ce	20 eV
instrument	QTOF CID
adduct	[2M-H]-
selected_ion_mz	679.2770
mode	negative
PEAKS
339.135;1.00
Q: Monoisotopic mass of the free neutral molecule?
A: 340.1423
Q: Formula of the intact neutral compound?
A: C19H20N2O4
Q: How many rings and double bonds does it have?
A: 11
